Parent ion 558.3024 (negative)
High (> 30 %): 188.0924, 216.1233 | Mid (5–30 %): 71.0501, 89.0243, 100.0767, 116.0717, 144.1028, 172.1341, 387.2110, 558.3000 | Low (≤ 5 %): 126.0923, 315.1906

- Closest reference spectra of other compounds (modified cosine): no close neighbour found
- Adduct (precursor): [M-H]-
- Uncharged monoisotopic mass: 559.3105
- Possible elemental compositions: C24H47F2N3O7S (-1.1 ppm), C26H45N3O10 (-1.5 ppm), C30H42F5NO3 (+2.1 ppm), C25H43F2N7O3S (-3.5 ppm), C23H48ClF2N7S2 (+4.9 ppm); 106 CHNOPSFCl formulas within 5 ppm
- Provide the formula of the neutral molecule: C26H45N3O10
- Determine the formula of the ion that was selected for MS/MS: C26H44N3O10-
- Main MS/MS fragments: 216.1233 C10H18NO4-; 188.0924 C8H14NO4-; 144.1028 C7H14NO2-; 116.0717 C5H10NO2-; 71.0501 C4H7O-
- Structural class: Peptidomimetics / Depsipeptides
- Functional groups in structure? carboxylic acid; ester; amide; alcohol
- Write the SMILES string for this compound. CC(O)C(=O)NC(C(=O)OC(C(=O)NC(C(=O)OC(C)C(=O)NC(C(=O)O)C(C)C)C(C)C)C(C)C)C(C)C
- Which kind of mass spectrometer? Orbitrap ID-X
- Collision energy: stepped or merged NCE 20/30/60
